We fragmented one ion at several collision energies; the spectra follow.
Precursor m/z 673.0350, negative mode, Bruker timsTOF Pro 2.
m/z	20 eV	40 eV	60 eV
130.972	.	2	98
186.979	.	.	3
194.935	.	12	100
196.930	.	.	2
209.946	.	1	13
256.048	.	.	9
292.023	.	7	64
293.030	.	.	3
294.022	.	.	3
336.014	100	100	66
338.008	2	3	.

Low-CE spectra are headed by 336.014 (C12H15ClNO4S2-); high-CE spectra are headed by 194.935 (C5H4ClO2S2-).
{"adduct": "[2M-H]-", "fragments": "336.014 C12H15ClNO4S2-; 209.946 C5H5ClNO2S2-; 194.935 C5H4ClO2S2-; 130.972 C5H4ClS-", "formula": "C12H16ClNO4S2", "smiles": "CC1CN(S(=O)(=O)c2cc(C)c(Cl)s2)CCC1C(=O)O"}
